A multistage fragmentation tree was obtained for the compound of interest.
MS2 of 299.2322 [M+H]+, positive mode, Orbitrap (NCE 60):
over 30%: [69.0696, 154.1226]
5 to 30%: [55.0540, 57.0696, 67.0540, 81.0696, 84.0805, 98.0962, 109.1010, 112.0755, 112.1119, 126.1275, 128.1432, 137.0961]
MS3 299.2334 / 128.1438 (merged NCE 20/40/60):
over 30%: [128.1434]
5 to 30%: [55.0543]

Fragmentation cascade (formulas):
C16H31N2O3+, minus C8H13NO3 gives C8H18N+
Q: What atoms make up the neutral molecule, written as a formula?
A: C16H30N2O3
Q: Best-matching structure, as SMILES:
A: CC1(C)CCCN(C(=O)NCCC2(O)CCOCC2)CC1
